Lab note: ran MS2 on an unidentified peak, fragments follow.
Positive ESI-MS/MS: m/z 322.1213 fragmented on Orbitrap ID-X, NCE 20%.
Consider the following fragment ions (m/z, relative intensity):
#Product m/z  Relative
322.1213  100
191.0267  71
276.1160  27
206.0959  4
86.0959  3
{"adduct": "[M+H]+", "formula": "C15H19N3O3S", "smiles": "Cc1nc(-n2cccc2)sc1C(=O)NC(CC(C)C)C(=O)O", "name": "EiM08-09945"}
